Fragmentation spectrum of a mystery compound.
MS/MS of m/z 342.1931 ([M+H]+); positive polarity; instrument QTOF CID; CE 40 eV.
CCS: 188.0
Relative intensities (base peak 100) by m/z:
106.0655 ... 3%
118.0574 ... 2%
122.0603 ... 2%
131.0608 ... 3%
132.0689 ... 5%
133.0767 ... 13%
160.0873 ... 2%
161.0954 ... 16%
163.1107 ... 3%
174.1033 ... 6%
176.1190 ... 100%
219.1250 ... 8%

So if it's [M+H]+, the molecule itself is 342.1931 - 1.0073 = 341.1858 Da.
Mass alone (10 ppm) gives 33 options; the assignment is C18H23N5O2, error +1.9 ppm, RDBE 10.
Sub-formulas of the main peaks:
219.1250 C11H15N4O+, loss of C7H9NO
176.1190 C10H14N3+, loss of C8H10N2O2
174.1033 C10H12N3+, loss of C8H12N2O2
133.0767 C8H9N2+, loss of C10H15N3O2
132.0689 C8H8N2+, loss of C10H16N3O2
131.0608 C8H7N2+, loss of C10H17N3O2
Formula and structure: C18H23N5O2; Cc1nc(C2CC2)oc1C(=O)N1CCCC1c1ccc(N(C)C)nn1
